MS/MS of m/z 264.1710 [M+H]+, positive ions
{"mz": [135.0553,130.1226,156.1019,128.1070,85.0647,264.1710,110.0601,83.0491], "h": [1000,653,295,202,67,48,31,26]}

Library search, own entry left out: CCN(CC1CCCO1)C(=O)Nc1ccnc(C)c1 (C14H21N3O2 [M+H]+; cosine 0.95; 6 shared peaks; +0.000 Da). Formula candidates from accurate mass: C7H21N9S (-1.3 ppm), C14H21N3O2 (+1.3 ppm), C11H22FN3O3 (-3.0 ppm), C9H22ClN7 (+4.6 ppm), C12H26NO3P (-5.0 ppm). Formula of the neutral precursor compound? C14H21N3O2. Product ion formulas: 156.1019 C8H14NO2+; 135.0553 C7H7N2O+; 130.1226 C7H16NO+; 128.1070 C7H14NO+; 85.0647 C5H9O+. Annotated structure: CCN(CC1CCCO1)C(=O)Nc1ccncc1C. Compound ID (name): 3-ethyl-1-(3-methylpyridin-4-yl)-3-[(oxolan-2-yl)methyl]urea. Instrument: Orbitrap ID-X. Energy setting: NCE 30.
